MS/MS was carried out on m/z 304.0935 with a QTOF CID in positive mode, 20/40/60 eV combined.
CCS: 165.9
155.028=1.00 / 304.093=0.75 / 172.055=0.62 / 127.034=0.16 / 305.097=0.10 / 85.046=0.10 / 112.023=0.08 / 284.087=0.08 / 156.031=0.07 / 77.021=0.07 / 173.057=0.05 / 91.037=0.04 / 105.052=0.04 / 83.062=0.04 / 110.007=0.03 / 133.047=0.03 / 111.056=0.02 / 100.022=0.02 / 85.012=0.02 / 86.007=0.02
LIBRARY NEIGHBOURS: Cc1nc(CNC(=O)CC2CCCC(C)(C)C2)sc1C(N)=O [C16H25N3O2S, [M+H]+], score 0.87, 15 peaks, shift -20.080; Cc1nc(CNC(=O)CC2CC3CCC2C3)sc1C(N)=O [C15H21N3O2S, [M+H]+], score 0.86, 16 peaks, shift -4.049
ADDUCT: [M+H]+
FORMULA: C12H15F2N3O2S
PRECURSOR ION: C12H16F2N3O2S+
GROUPS: amide; thiazole
SMILES: C1C(CC(=O)NCc2nc(C)c(C(N)=O)s2)CC1(F)F
